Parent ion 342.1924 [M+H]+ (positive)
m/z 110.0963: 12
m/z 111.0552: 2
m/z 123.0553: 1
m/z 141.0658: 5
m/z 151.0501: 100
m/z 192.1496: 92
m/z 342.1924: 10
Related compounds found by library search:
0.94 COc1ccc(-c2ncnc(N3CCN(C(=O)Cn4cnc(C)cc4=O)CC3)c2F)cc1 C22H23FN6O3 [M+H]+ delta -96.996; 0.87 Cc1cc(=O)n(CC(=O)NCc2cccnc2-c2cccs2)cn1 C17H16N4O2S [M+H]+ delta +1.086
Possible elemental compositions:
C18H23N5O2 (-0.2 ppm), C10H25ClFN9O (-1.0 ppm), C13H23F4N5O (+3.7 ppm), C15H29F2NO3S (+4.4 ppm); 16 CHNOPSFCl formulas within 5 ppm
So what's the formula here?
C18H23N5O2
In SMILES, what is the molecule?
Cc1cnn(C2CC3CCC(C2)N3C(=O)Cn2cnc(C)cc2=O)c1
Instrument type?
Orbitrap ID-X
Collision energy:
NCE 30%
